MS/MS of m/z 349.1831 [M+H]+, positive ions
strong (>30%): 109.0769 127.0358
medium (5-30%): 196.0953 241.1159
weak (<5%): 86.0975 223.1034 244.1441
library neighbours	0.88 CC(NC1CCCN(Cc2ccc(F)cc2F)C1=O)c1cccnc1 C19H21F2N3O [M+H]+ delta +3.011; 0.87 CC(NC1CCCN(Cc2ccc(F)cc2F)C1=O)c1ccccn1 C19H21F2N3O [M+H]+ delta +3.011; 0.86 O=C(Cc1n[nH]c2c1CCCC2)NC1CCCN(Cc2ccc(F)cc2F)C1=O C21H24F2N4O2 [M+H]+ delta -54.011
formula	C18H22F2N4O
smiles	CC(NC1CCCN(Cc2ccc(F)cc2F)C1=O)c1ccnn1C
instrument	Bruker timsTOF Pro 2
collision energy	40 eV
ccs	253.9
